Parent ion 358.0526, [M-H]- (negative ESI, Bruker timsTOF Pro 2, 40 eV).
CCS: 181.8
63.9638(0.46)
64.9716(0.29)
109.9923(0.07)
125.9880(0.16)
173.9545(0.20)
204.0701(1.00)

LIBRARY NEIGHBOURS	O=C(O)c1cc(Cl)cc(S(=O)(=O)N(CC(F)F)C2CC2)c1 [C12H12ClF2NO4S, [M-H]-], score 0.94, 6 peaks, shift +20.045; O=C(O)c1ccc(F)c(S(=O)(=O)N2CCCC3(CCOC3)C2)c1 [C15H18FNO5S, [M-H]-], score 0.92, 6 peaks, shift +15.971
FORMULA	C15H18ClNO5S
SMILES	O=C(O)c1cc(Cl)cc(S(=O)(=O)N(CC2CCOC2)C2CC2)c1
